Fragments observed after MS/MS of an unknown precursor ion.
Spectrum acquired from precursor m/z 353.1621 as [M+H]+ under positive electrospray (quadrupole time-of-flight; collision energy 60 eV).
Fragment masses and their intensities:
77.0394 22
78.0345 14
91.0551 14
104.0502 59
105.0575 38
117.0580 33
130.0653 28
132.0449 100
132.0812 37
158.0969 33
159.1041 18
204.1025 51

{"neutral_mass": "352.1535", "fragments": "204.1025 C12H14NO2+; 132.0449 C8H6NO+; 104.0502 C7H6N+", "diagnostic_ions": "77.0394 = phenyl", "formula": "C19H20N4O3", "rdbe": "12", "groups": "amide; alcohol; aniline nitrogen; benzene ring; pyridine; piperidine", "smiles": "Cc1noc2ncc(NC(=O)c3ccc(N4CCC(O)CC4)cc3)cc12"}
